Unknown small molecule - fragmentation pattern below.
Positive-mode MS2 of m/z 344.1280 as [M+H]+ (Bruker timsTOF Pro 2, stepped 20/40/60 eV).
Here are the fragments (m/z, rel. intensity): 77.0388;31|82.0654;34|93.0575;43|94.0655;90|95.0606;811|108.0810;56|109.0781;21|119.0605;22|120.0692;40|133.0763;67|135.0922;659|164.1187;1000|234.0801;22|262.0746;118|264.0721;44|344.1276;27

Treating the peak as [M+H]+ leaves a neutral of 344.1280 - 1.0073 = 343.1207 Da.
66 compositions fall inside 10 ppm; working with C17H18ClN5O (+2.1 ppm; RDBE 11).
MS2 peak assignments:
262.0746 C13H13ClN3O+, loss of C4H6N2
164.1187 C9H14N3+, loss of C8H5ClN2O
135.0922 C8H11N2+, loss of C9H8ClN3O
95.0606 C5H7N2+, loss of C12H12ClN3O
94.0655 C6H8N+, loss of C11H11ClN4O
Substructures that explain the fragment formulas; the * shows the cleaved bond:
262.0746 *C1CCCN1Cc1nc(-c2cccc(Cl)c2)no1
164.1187 *CN1CCCC1c1cnn(C)c1
135.0922 *CCCC(*)c1cnn(C)c1
95.0606 *C(*)c1cnn(C)c1
The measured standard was 3-(3-chlorophenyl)-5-{[2-(1-methyl-1H-pyrazol-4-yl)pyrrolidin-1-yl]methyl}-1,2,4-oxadiazole (C17H18ClN5O), SMILES C1CC(c2cnn(C)c2)N(Cc2nc(-c3cccc(Cl)c3)no2)C1.
